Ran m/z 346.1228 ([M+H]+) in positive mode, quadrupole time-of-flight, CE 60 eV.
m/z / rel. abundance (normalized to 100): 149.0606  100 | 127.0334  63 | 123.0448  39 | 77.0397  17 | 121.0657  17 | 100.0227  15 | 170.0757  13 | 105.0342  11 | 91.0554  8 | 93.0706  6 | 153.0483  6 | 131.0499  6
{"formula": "C17H19N3O3S", "name": "2-(2,3-dihydro-1,4-benzodioxin-6-yl)-1-[4-(1,3-thiazol-2-yl)piperazin-1-yl]ethan-1-one", "smiles": "c1(N2CCN(C(=O)Cc3ccc4c(c3)OCCO4)CC2)nccs1"}
